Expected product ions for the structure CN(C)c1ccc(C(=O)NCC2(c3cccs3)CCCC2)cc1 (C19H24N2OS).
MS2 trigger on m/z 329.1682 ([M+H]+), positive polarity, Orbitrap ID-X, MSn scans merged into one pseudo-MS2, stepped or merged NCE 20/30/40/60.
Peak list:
42.034 | 14 = C2H4N+; 51.023 | 3; 65.038 | 4 = C5H5+; 77.038 | 14 = C6H5+; 78.046 | 4 = C6H6+; 79.054 | 12 = C6H7+; 91.054 | 10 = C7H7+; 93.070 | 3; 95.049 | 13; 97.010 | 5 = C5H5S+; 104.049 | 11 = C7H6N+; 105.045 | 4; 105.057 | 12 = C7H7N+; 120.081 | 8 = C8H10N+; 148.075 | 100 = C9H10NO+; 329.168 | 9 = C19H25N2OS+
